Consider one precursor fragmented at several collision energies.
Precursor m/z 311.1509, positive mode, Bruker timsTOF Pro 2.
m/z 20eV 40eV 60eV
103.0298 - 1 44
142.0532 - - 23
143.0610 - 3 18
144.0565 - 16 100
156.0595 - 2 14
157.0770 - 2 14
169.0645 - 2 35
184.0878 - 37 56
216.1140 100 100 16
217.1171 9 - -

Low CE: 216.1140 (C12H14N3O+) most intense. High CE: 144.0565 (C8H6N3+) most intense.
Ion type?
[M+H]+
Neutral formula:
C17H18N4O2
Structural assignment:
COC1CC(COc2cccnc2)N(c2cccc(C#N)n2)C1
Which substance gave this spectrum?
6-[(2S,4R)-4-methoxy-2-[(pyridin-3-yloxy)methyl]pyrrolidin-1-yl]pyridine-2-carbonitrile
